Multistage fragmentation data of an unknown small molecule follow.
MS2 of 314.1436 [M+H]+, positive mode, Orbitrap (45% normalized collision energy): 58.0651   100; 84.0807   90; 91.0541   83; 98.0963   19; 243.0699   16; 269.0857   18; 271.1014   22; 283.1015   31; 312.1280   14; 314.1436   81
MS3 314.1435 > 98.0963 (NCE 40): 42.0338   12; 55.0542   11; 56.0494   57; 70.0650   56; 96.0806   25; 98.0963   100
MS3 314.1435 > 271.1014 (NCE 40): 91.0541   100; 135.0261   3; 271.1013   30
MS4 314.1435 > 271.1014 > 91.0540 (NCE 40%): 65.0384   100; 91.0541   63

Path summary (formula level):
C16H20N5S+ -(C10H8N4S)-> C6H12N+
C16H20N5S+ -(C2H5N)-> C14H15N4S+ -(C7H8N4S)-> C7H7+
FORMULA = C16H19N5S
SMILES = C1CCC(c2nnc3sc(Cc4ccccc4)nn23)CN1C
